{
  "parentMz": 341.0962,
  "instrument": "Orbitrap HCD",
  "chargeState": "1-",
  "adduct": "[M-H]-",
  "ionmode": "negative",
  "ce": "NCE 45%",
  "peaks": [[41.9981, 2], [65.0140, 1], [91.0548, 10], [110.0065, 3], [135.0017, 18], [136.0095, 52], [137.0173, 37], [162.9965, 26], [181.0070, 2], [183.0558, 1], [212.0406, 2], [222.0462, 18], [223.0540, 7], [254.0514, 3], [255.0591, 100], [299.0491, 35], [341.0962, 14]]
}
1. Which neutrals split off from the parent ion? C3H6 (propene) to 299.0491
2. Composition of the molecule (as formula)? C18H18N2O3S
3. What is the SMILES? Cc1c(C(=O)OC(C)C)sc(NC(=O)Cc2ccccc2)c1C#N
